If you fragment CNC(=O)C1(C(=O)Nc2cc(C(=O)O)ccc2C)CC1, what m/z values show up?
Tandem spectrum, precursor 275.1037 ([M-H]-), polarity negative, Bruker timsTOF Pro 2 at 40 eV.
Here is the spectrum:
m/z 84.0454; 0.04 | 98.0615; 0.03 | 106.0667; 1.00 | 132.0450; 0.24 | 150.0556; 0.38 | 156.0815; 0.23 | 174.0927; 0.24 | 176.0334; 0.03
